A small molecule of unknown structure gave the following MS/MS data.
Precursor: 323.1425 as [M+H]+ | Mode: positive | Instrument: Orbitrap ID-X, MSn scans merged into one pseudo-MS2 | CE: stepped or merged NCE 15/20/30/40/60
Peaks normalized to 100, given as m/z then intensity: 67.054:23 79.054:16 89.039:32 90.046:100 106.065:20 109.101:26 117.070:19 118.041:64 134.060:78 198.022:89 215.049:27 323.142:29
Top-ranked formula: C16H22N2O3S. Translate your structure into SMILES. NS(=O)(=O)Cc1cccc(C(=O)NC2CC23CCCCC3)c1.
